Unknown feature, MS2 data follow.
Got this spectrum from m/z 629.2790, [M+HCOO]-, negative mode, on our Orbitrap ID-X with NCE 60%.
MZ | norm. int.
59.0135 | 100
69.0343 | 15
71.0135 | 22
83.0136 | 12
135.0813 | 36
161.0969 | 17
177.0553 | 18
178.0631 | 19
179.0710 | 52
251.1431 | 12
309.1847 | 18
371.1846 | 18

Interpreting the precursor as [M+HCOO]- gives M = 629.2790 - 44.9982, i.e. 584.2808 Da.
Tolerance 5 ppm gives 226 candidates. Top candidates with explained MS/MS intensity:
C33H44O7S 0.0 ppm, 100%
C21H36F4N10O5 +0.3 ppm, 100%
C25H40N6O10 +0.4 ppm, 100%
C29H44O12 -4.2 ppm, 100%
Candidate C29H44O12 preferred (-4.2 ppm, RDBE 8); candidates such as C33H44O7S achieve the same coverage only with more heteroatom kinds.
Reading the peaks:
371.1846 C22H27O5-, loss of C8H18O9
179.0710 C10H11O3-, loss of C20H34O11
178.0631 C10H10O3-, loss of C20H35O11
177.0553 C10H9O3-, loss of C20H36O11
161.0969 C11H13O-, loss of C19H32O13
135.0813 C9H11O-, loss of C21H34O13
71.0135 C3H3O2-, loss of C27H42O12
69.0343 C4H5O-, loss of C26H40O13
59.0135 C2H3O2-, loss of C28H42O12; acetate or sugar cross-ring ion
Substructures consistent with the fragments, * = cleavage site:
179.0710 *C1(O)CCC(C2=CC(=O)OC2)C1(*)C
178.0631 *C1(O)CCC(C2=CC(=O)OC2)C1(*)C
177.0553 *C1(O)CCC(C2=CC(=O)OC2)C1(*)C
71.0135 *OC(C)C(*)O
Natural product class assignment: Terpenoids / Steroids / Cardenolides
What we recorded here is ouabain, with formula C29H44O12 and SMILES C1(C2CCC3(O)C4CCC5(O)CC(OC6OC(C)C(O)C(O)C6O)CC(O)C5(CO)C4C(O)CC23C)=CC(=O)OC1.
